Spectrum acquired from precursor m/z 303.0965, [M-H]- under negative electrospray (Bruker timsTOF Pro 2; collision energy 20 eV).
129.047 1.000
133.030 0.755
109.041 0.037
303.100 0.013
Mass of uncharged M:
304.1035
Formula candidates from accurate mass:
C13H15F3N2O3 (+1.0 ppm), C8H19ClF2N6S (-3.5 ppm), C11H14F6N2O (+9.0 ppm); 47 CHNOPSFCl formulas within 10 ppm
Molecular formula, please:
C13H15F3N2O3
Number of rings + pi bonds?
6
Assigned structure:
CN(CC(F)(F)F)C(=O)CNC(=O)Cc1ccccc1O
